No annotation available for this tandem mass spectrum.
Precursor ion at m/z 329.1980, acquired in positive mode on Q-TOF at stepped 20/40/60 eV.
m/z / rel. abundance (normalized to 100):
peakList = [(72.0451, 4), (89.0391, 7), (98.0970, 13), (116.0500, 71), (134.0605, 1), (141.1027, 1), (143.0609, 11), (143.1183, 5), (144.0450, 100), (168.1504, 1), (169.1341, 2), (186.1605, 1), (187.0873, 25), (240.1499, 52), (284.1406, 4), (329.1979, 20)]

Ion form [M+H]+; neutral M computed as 329.1980 - 1.0073 = 328.1907.
Against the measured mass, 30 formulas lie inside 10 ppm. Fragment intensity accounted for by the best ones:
C9H26FN8O2P +2.1 ppm, 69%
C18H24N4O2 +2.4 ppm, 99%
C13H25ClN8 +5.0 ppm, 49%
C11H21FN10O +7.1 ppm, 52%
Record: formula C18H24N4O2; mass accuracy +2.4 ppm; RDBE 9; chosen by fragment support.
Candidate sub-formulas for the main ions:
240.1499 C15H18N3+, loss of C3H7NO2
187.0873 C11H11N2O+, loss of C7H14N2O
144.0450 C9H6NO+, loss of C9H19N3O
116.0500 C8H6N+, loss of C10H19N3O2
98.0970 C6H12N+, loss of C12H13N3O2
Substructure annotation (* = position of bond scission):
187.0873 *CCN(*)C(=O)c1cccc2cc[nH]c12
144.0450 *C(=O)c1cccc2cc[nH]c12
116.0500 *c1cccc2cc[nH]c12
Top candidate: 4-(1H-indole-7-carbonyl)-N,N,3,3-tetramethylpiperazine-1-carboxamide, C18H24N4O2, SMILES CN(C)C(=O)N1CCN(C(=O)c2cccc3cc[nH]c23)C(C)(C)C1
